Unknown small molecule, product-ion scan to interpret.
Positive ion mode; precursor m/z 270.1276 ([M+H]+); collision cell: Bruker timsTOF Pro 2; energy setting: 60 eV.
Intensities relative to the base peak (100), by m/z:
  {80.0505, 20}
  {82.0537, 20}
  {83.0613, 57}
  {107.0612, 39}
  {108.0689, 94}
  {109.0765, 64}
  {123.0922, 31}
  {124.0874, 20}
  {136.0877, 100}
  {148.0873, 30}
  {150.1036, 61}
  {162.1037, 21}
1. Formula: C12H19N3O2S
2. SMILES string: C1CS(=O)(=O)CC(C)CN1c1cc(C)nc(C)n1
3. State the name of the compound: 4-(2,6-dimethylpyrimidin-4-yl)-6-methyl-1lambda6,4-thiazepane-1,1-dione
